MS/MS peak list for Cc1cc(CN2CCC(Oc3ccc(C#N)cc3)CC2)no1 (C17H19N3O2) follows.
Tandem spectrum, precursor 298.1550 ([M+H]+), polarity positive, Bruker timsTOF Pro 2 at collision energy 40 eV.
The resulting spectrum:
**above 30% of base peak** 215.1184 [C13H15N2O+]
**5-30%** 96.0810 [C6H10N+] 97.0885 [C6H11N+] 116.0500 [C8H6N+] 132.0448 [C8H6NO+] 172.0763 [C11H10NO+]
**below 5%** 82.0652 [C5H8N+] 102.0338 [C7H4N+] 104.0500 [C7H6N+] 120.0447 [C7H6NO+] 144.0445 [C9H6NO+] 144.0815 [C10H10N+]
